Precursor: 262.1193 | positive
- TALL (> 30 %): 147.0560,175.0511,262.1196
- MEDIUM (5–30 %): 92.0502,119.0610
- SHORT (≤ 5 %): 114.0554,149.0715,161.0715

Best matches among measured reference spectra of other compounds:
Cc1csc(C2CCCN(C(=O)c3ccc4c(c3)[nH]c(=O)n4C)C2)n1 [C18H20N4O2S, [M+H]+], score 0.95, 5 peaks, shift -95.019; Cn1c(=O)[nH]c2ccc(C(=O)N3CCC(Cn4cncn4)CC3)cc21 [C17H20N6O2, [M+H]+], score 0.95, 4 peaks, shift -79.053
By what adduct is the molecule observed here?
[M+H]+
MolecularFormula:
C13H15N3O3
Structure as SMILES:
COC1CN(C(=O)c2ccc3c(c2)[nH]c(=O)n3C)C1
Record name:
5-(3-methoxyazetidine-1-carbonyl)-1-methyl-2,3-dihydro-1H-1,3-benzodiazol-2-one
Instrument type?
Bruker timsTOF Pro 2
CE:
20/40/60 eV combined
CCS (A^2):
160.8
